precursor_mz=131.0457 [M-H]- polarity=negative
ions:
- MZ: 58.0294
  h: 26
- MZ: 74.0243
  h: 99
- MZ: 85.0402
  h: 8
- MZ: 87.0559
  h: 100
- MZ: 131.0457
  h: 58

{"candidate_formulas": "C4H8N2O3 (-3.9 ppm)", "formula": "C4H8N2O3", "fragments": "87.0559 C3H7N2O-; 74.0243 C2H4NO2-; 58.0294 C2H4NO-", "smiles": "NCC(=O)NCC(=O)O", "name": "Glycylglycine", "instrument": "Orbitrap ID-X", "collision_energy": "NCE 20"}
